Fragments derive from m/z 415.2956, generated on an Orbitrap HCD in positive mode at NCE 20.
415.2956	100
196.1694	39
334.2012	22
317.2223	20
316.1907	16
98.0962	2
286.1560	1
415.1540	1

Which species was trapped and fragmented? [M+H]+. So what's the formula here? C25H38N2O3. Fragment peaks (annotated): 317.2223 C19H29N2O2+, 316.1907 C19H26NO3+, 196.1694 C12H22NO+. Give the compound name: 2-ETHYL-1-(3-{[4-(4-METHYLPIPERIDINE-1-CARBONYL)PHENOXY]METHYL}PIPERIDIN-1-YL)BUTAN-1-ONE. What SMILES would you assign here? C(C)C(CC)C(=O)N1CCCC(COc2ccc(C(=O)N3CCC(C)CC3)cc2)C1.
